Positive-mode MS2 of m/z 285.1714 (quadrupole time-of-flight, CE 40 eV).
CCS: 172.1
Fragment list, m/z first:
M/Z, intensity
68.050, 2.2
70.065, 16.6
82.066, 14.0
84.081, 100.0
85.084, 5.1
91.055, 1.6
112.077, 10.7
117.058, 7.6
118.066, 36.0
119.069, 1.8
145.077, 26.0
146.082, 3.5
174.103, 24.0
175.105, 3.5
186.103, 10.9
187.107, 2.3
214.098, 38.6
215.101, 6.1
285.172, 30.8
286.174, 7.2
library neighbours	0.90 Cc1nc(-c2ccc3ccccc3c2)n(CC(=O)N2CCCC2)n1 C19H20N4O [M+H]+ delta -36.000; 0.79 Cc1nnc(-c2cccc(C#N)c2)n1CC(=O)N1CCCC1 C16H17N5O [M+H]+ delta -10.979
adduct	[M+H]+
formula	C16H20N4O
fragments	214.098 C12H12N3O+; 174.103 C10H12N3+; 84.081 C5H10N+
smiles	Cc1cccc(-c2nc(C)nn2CC(=O)N(C)C2CC2)c1
